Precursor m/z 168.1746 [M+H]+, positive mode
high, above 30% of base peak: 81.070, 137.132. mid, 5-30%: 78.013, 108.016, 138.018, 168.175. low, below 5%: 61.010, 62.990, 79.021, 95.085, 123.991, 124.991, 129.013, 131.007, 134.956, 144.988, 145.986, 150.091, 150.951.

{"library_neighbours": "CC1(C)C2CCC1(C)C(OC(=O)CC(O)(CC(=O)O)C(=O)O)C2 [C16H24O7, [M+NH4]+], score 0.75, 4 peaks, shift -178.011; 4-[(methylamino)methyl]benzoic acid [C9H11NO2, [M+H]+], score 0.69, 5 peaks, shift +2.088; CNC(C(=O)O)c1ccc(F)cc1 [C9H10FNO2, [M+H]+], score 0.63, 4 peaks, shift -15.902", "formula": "C11H21N", "class": "Prenol lipids / Monoterpenoids", "np_class": "Terpenoids; Monoterpenoids; Camphane monoterpenoids", "smiles": "CNC1(C)C2CCC(C2)C1(C)C", "name": "N,2,3,3-tetramethylbicyclo[2.2.1]heptan-2-amine", "reported_from": "Wettsteinia inversa", "instrument": "Orbitrap ID-X", "collision_energy": "NCE 15"}
